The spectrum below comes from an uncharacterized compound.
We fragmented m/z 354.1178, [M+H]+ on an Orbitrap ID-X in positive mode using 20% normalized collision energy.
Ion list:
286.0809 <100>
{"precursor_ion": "C18H17FN5S+", "formula": "C18H16FN5S", "rdbe": "13", "smiles": "s1cc(-c2ccc(F)cc2)c2c(NCCCn3ccnc3)ncnc12"}
